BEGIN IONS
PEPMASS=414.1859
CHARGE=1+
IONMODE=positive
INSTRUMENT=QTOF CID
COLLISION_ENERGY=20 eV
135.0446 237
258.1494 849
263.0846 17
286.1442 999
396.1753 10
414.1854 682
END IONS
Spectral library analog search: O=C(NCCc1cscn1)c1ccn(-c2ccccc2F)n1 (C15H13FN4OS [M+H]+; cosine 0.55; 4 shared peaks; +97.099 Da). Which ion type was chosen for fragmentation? [M+H]+. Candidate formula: C22H27N3O3S. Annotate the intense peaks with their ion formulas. 286.1442 C17H20NO3+; 258.1494 C16H20NO2+; 135.0446 C8H7O2+. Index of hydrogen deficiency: 11. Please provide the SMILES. COc1ccccc1C(=O)N1C(C(=O)Nc2nc(C)c(C)s2)CC2CCCCC21. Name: N-(4,5-dimethyl-1,3-thiazol-2-yl)-1-(2-methoxybenzoyl)-octahydro-1H-indole-2-carboxamide.
